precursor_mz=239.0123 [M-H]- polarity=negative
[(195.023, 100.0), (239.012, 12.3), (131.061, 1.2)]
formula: C9H8N2O4S
fragments: 195.023 C8H7N2O2S-
neutral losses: CO2 (carbon dioxide) to 195.023
smiles: CS(=O)(=O)c1nc(C(=O)O)c2ccccn12
instrument: Orbitrap ID-X
collision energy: NCE 15
